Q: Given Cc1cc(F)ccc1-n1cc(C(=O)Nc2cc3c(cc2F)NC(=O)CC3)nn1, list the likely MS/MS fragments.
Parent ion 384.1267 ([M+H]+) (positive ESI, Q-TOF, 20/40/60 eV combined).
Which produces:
151.068 | 134
176.052 | 138
179.063 | 223
181.078 | 155
191.063 | 216
207.058 | 272 C10H8FN2O2+
356.122 | 229
384.128 | 1000 C19H16F2N5O2+
